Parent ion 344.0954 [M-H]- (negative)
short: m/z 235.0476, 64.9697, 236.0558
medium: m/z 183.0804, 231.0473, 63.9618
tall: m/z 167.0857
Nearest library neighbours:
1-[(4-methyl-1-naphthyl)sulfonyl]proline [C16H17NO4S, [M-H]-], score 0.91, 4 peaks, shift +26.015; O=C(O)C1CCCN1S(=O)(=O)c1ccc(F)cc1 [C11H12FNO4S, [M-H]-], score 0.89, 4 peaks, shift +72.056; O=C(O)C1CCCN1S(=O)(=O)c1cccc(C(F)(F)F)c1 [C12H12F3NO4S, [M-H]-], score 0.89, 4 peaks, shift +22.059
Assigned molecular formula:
C18H19NO4S
Exercise: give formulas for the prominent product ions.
231.0473 C13H11O2S-; 167.0857 C13H11-; 63.9618 O2S-
Which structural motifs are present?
carboxylic acid, sulfonamide, benzene ring, pyrrolidine
In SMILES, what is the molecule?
c1(S(=O)(=O)N2CCCC2C(=O)O)ccc(-c2ccc(C)cc2)cc1
Which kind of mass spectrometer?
Orbitrap ID-X
Which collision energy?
NCE 60
